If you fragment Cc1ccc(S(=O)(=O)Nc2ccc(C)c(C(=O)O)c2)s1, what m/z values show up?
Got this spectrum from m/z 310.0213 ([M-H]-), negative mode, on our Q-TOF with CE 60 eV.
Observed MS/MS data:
abundant: [97.012 [C5H5S-]]
less abundant: [96.004 [C5H4S-] / 105.058 [C7H7N-] / 106.066 [C7H8N-]]
low abundance: [77.967 [NO2S-] / 104.051 [C7H6N-] / 111.015]
